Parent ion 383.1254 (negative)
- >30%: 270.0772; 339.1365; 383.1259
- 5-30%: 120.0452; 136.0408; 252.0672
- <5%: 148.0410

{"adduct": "[M-H]-", "formula": "C20H20N2O6", "precursor_ion": "C20H19N2O6-", "smiles": "NC(=O)c1ccccc1OCc1cccc(C(=O)N2CCOCC2C(=O)O)c1", "instrument": "Bruker timsTOF Pro 2", "collision_energy": "20 eV", "ccs": "184.6"}
